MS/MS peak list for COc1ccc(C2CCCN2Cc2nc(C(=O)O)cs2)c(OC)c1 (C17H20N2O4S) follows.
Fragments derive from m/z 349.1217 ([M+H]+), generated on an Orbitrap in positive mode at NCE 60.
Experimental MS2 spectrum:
43.0179: 4%
55.0542: 6% (C4H7+)
82.0650: 45% (C5H8N+)
91.0542: 11% (C7H7+)
105.0698: 4% (C8H9+)
111.9852: 6% (C4H2NOS+)
121.0648: 56% (C8H9O+)
129.9957: 10% (C4H4NO2S+)
137.0598: 12% (C8H9O2+)
139.0754: 13% (C8H11O2+)
141.9959: 16% (C5H4NO2S+)
145.0649: 5% (C10H9O+)
149.0598: 4% (C9H9O2+)
151.0754: 100% (C9H11O2+)
159.0806: 5% (C11H11O+)
160.0063: 10%
160.0884: 17% (C11H12O+)
161.0598: 11% (C10H9O2+)
176.0834: 15% (C11H12O2+)
191.1068: 23% (C12H15O2+)
